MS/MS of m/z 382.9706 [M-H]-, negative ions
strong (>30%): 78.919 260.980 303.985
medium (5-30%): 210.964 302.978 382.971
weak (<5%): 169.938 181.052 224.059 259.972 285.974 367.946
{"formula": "C14H13BrN2O4S", "fragments": "78.919 Br-", "groups": "amide, methoxy, aniline nitrogen, sulfonamide, benzene ring, aryl bromide", "smiles": "COc1cc(S(=O)(=O)Nc2ccccc2C(N)=O)ccc1Br", "instrument": "Bruker timsTOF Pro 2", "collision_energy": "40 eV", "ccs": "175.5"}
